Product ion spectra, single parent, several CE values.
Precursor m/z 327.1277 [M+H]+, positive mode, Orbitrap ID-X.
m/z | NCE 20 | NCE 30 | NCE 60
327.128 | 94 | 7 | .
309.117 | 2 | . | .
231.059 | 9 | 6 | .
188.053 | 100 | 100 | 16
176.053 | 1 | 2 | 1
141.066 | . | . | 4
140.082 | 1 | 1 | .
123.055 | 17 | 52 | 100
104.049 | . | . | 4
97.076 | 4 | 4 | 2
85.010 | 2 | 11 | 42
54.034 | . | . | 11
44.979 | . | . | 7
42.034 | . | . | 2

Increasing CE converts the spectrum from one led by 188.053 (C11H10NS+) to one led by 123.055 (C6H7N2O+).
Question: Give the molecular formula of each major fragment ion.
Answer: 188.053 C11H10NS+; 123.055 C6H7N2O+; 54.034 C3H4N+
Question: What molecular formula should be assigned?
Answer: C17H18N4OS
Question: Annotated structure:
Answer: Cc1cc(C(=O)NCCc2csc(-c3ccccc3)n2)n(C)n1
